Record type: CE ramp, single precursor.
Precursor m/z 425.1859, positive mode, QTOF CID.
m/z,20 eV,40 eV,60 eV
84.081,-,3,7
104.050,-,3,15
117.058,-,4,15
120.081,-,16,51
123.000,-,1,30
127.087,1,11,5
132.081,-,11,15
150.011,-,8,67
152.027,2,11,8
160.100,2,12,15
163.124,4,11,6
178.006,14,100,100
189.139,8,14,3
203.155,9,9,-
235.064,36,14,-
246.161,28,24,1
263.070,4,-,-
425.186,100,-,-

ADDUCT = [M+H]+
FRAGMENTS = 189.139 C12H17N2+, 163.124 C10H15N2+, 160.100 C10H12N2+, 132.081 C9H10N+, 127.087 C6H11N2O+, 120.081 C8H10N+, 117.058 C8H7N+, 104.050 C7H6N+
FORMULA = C22H25ClN6O
SMILES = O=C(NCC(C)N1CCN(c2ccccc2)CC1)c1cnnn1-c1ccccc1Cl
